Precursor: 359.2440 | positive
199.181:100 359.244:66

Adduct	[M+H]+
Neutral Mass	358.2369
Formula	C20H30N4O2
Precursor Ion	C20H31N4O2+
Fragments	199.181 C11H23N2O+
Smiles	Cc1ccc(-c2noc(CN3CCN(CC(O)C(C)(C)C)CC3)n2)cc1
Instrument	Orbitrap ID-X
Collision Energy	20% (normalized)
